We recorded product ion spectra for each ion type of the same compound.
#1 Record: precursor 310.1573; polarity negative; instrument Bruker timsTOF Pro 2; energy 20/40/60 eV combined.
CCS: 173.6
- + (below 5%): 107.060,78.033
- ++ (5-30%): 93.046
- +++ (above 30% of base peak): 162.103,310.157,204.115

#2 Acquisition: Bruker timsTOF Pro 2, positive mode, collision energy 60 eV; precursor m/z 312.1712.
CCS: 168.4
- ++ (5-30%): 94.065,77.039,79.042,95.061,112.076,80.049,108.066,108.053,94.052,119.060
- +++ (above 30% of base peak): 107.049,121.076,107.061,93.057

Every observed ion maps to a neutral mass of 311.1646 from 310.1573 as [M-H]-; 311.1639 from 312.1712 as [M+H]+.
formula: C18H21N3O2
fragments: from the [M-H]- precursor, 204.115 C11H14N3O-; 162.103 C9H12N3-; 107.060 C6H7N2-; 93.046 C5H5N2-
smiles: c1cnccc1N1CCN(C(=O)CCc2ccc(O)cc2)CC1
